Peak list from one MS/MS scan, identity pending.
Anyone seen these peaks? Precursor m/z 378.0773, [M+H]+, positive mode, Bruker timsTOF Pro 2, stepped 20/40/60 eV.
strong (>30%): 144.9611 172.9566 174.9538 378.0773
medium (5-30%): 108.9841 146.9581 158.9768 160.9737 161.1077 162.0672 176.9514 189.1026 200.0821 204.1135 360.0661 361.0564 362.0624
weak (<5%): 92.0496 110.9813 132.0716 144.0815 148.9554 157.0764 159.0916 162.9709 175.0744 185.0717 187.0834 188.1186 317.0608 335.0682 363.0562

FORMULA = C18H17Cl2N3O2
SMILES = c1(Cl)ccc(Cl)c(C(=O)Nc2cc(C(N)=O)ccc2N2CCCC2)c1
